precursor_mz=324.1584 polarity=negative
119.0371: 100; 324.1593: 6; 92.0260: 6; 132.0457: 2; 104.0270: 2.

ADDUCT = [M-H]-
NEUTRAL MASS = 325.1651
FORMULA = C16H19N7O
SMILES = Cc1c(C2C(CNc3nccnc3C#N)CC(=O)N2C)cnn1C
INSTRUMENT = Bruker timsTOF Pro 2
COLLISION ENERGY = 40 eV
CCS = 178.3
